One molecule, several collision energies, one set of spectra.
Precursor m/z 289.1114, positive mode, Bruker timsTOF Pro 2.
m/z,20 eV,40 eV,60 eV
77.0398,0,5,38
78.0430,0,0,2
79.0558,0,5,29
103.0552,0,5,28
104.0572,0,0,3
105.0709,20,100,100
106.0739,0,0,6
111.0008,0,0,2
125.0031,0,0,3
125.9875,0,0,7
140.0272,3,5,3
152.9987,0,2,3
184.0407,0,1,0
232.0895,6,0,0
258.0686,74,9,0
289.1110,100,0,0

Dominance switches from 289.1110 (C16H18ClN2O+) to 105.0709 (C8H9+) across the collision energy range.
Adduct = [M+H]+
Fragments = 258.0686 C15H13ClNO+, 105.0709 C8H9+, 103.0552 C8H7+, 79.0558 C6H7+, 77.0398 C6H5+
Formula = C16H17ClN2O
Smiles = c1cc(C)cc(CNc2ccc(C(=O)NC)c(Cl)c2)c1
